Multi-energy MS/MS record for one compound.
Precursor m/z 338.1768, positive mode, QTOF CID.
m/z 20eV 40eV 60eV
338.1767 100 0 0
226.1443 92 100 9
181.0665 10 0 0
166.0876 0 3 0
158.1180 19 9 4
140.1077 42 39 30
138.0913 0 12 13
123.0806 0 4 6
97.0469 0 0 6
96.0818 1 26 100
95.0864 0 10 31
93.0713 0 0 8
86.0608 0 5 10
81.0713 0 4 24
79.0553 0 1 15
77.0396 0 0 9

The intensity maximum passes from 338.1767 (C18H25FNO4+) at low energy to 96.0818 (C6H10N+) at high energy.
{"adduct": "[M+H]+", "fragments": "226.1443 C12H20NO3+, 158.1180 C8H16NO2+, 140.1077 C8H14NO+, 138.0913 C8H12NO+, 96.0818 C6H10N+, 95.0864 C7H11+, 86.0608 C4H8NO+, 81.0713 C6H9+", "formula": "C18H24FNO4", "smiles": "O=C(O)CCC1CCCN(C(=O)CCCOc2ccccc2F)C1"}
